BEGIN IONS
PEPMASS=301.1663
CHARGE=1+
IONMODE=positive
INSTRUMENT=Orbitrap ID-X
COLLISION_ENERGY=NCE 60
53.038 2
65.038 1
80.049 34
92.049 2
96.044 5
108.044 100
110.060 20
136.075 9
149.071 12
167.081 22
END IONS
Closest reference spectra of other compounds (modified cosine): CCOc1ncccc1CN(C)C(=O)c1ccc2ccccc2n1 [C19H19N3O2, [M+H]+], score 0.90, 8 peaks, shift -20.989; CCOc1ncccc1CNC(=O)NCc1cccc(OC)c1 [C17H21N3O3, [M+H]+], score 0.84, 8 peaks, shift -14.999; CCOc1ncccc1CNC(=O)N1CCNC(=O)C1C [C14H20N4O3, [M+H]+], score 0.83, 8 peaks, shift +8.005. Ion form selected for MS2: [M+H]+. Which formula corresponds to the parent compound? C16H20N4O2. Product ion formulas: 167.081 C8H11N2O2+, 108.044 C6H6NO+, 80.049 C5H6N+. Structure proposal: CCOc1ncccc1CNC(=O)c1n[nH]c2c1CCCC2. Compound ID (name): N-[(2-ETHOXYPYRIDIN-3-YL)METHYL]-4,5,6,7-TETRAHYDRO-1H-INDAZOLE-3-CARBOXAMIDE.
